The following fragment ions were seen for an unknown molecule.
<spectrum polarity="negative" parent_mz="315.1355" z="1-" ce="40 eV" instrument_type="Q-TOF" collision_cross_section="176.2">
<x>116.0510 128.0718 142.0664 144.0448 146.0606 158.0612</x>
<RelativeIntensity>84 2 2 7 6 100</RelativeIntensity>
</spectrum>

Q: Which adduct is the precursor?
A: [M-H]-
Q: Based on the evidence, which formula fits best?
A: C17H20N2O4
Q: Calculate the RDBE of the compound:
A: 9
Q: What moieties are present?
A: carboxylic acid, amide, benzene ring
Q: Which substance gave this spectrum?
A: 2-{1-[(2S)-1-acetyl-2,3-dihydro-1H-indol-2-yl]-N-(cyclopropylmethyl)formamido}acetic acid
Q: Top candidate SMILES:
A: CC(=O)N1c2ccccc2CC1C(=O)N(CC(=O)O)CC1CC1
